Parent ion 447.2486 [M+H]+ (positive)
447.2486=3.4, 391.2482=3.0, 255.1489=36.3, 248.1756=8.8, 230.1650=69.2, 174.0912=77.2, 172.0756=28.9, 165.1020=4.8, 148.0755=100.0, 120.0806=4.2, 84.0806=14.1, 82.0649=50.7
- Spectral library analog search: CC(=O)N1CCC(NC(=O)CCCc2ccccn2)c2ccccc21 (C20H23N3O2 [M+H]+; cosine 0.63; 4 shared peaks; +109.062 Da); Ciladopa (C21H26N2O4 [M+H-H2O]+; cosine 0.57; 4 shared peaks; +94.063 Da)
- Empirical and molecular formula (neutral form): C25H30N6O2
- Characteristic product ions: 84.0806 = tetrahydropyridinium (piperidine type)
- Key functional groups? amide; aniline nitrogen; benzene ring; piperidine
- Structural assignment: Cc1ccc(-n2cc(C(=O)N3CCC(NC(=O)c4cccc(N(C)C)c4)CC3)nn2)cc1C
- MS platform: Orbitrap ID-X
- Collision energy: 30% (normalized)
